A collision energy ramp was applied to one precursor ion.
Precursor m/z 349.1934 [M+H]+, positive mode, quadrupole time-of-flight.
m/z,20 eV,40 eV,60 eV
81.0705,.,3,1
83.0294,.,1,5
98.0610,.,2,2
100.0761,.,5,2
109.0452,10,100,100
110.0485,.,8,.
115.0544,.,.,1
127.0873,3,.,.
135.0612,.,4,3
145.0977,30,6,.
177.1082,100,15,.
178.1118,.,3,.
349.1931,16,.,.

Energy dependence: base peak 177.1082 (C12H14F+) at low CE -> 109.0452 (C7H6F+) at high CE.
- Which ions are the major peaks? 177.1082 C12H14F+, 145.0977 C6H13N2O2+, 109.0452 C7H6F+
- From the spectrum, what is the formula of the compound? C19H25FN2O3
- Write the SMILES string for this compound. C1CN(C(=O)C2(c3ccc(F)cc3)CCCCC2)CCC1(O)C(N)=O
- Identity: 1-[1-(4-fluorophenyl)cyclohexanecarbonyl]-4-hydroxypiperidine-4-carboxamide
